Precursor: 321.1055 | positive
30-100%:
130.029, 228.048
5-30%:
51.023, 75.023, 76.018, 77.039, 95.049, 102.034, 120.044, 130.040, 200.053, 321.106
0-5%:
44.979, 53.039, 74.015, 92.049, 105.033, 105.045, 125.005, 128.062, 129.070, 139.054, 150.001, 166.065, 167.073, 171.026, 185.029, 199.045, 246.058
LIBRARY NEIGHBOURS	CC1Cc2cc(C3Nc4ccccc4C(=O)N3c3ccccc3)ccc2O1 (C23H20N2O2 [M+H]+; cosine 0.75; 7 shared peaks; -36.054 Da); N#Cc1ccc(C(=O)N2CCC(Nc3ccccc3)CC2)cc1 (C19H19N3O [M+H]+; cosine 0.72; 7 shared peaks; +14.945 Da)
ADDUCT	[M+H]+
FORMULA	C19H16N2OS
DIAGNOSTIC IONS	105.033 = benzoyl; 77.039 = phenyl
GROUPS	lactam, aniline nitrogen, benzene ring, thiophene
SMILES	Cc1ccc(C2Nc3ccccc3C(=O)N2c2ccccc2)s1
INSTRUMENT	Orbitrap ID-X, MSn scans merged into one pseudo-MS2
COLLISION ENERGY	stepped or merged NCE 15/20/40/60
